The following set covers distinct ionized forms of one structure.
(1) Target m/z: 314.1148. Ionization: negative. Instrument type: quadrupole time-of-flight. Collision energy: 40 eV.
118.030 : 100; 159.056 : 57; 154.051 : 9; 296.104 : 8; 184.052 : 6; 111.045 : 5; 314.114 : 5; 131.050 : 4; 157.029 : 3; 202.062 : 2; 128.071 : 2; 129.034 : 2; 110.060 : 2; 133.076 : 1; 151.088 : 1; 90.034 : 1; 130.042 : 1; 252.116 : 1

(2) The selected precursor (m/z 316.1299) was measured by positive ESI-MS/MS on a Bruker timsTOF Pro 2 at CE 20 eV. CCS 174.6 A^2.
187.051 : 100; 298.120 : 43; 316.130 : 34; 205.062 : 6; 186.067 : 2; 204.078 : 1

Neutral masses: 315.1221 from 314.1148 as [M-H]-; 315.1226 from 316.1299 as [M+H]+.
Chemical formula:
C16H17N3O4
For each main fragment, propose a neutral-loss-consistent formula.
from the [M+H]+ precursor, 298.120 C16H16N3O3+, 205.062 C10H9N2O3+, 187.051 C10H7N2O2+
What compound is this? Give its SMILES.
O=C(NC1CCC(C(=O)O)C1)c1cc(-c2ccccc2O)[nH]n1
